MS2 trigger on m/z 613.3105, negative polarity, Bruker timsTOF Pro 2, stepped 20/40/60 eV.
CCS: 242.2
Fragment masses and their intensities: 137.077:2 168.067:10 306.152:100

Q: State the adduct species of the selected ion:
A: [2M-H]-
Q: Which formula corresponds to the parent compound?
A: C17H22FNO3
Q: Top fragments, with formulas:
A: 168.067 C8H10NO3-
Q: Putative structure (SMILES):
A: CC(C)(C(=O)NC1CCC(C(=O)O)CC1)c1cccc(F)c1
